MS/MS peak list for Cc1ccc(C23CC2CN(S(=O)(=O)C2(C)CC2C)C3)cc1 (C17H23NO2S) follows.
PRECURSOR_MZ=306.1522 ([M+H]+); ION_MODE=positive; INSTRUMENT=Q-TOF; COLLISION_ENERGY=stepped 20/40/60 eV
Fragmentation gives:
[69.0708, 283] (C5H9+)
[105.0704, 409] (C8H9+)
[132.0814, 192]
[133.0890, 469]
[141.0704, 254] (C11H9+)
[142.0779, 643] (C11H10+)
[157.1003, 999] (C12H13+)
[162.0589, 366] (C6H12NO2S+)
[172.1126, 604] (C12H14N+)
[173.1200, 292] (C12H15N+)
[174.1283, 838] (C12H16N+)
[242.1908, 201]
CCS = 173.9
